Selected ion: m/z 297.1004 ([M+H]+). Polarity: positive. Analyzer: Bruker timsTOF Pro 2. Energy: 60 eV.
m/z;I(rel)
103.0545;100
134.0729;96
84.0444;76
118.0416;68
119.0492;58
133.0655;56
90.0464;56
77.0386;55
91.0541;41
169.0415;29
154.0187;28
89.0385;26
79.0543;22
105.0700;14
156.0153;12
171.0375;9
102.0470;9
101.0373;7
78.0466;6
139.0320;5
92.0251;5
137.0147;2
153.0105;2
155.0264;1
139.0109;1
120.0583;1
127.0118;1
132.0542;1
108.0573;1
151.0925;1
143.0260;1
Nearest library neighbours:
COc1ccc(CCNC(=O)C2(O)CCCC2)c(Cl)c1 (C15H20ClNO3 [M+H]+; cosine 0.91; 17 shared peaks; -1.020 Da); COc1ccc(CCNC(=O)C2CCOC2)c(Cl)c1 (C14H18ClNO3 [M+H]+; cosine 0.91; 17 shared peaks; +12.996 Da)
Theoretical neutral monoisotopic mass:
296.0928
Give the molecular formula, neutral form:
C14H17ClN2O3
Suggested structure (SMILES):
COc1ccc(CCNC(=O)C2CCC(=O)N2)c(Cl)c1
